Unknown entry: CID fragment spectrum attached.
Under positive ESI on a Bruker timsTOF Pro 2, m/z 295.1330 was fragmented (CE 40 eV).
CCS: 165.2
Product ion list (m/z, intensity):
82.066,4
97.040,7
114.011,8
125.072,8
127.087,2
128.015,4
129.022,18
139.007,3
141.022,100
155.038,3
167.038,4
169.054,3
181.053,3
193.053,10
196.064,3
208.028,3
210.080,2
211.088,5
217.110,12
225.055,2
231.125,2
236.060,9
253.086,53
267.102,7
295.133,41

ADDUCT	[M+H]+
FORMULA	C14H19ClN4O
SMILES	CC(C)N1C(=O)NC2CN(c3ccncc3Cl)CCC21
NAME	(3aR,7aS)-5-(3-chloropyridin-4-yl)-1-(propan-2-yl)-octahydro-1H-imidazo[4,5-c]pyridin-2-one
